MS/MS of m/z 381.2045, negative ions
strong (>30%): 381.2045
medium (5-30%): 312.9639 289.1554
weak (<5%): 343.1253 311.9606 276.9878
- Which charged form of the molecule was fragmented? [M-H]-
- Monoisotopic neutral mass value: 382.2117
- Deduce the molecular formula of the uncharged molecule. C20H26N6O2
- Annotation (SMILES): O=C(Nc1cnn(Cc2ccncc2)c1)C1CCCN(C(=O)N2CCCC2)C1
- Which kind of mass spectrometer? Orbitrap ID-X
- Energy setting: NCE 20
